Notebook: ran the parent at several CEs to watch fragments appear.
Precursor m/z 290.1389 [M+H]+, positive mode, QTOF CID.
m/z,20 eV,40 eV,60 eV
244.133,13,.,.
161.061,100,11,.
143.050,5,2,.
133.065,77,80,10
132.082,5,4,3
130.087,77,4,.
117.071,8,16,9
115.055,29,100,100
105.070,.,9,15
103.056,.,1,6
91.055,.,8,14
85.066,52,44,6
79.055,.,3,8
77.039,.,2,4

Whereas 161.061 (C10H9O2+) is the most intense fragment under gentle conditions, 115.055 (C9H7+) prevails under harsh ones.
1. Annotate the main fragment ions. 244.133 C15H18NO2+; 161.061 C10H9O2+; 133.065 C9H9O+; 130.087 C6H12NO2+; 117.071 C9H9+; 115.055 C9H7+; 105.070 C8H9+; 91.055 C7H7+
2. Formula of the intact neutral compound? C16H19NO4
3. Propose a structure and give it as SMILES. O=C(NC1(C(=O)O)CCc2ccccc21)C1CCCCO1
4. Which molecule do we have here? 1-(oxane-2-amido)-2,3-dihydro-1H-indene-1-carboxylic acid
